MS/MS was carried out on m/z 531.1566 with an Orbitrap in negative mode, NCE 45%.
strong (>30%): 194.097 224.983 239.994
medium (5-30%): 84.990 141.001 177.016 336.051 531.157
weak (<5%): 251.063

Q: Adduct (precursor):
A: [M-H]-
Q: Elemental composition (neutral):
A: C27H27F3N2O4S
Q: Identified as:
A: SMAP-2
Q: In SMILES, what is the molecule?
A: c12ccccc1CCc1ccccc1N2C1CCCC(NS(=O)(=O)c2ccc(OC(F)(F)F)cc2)C1O
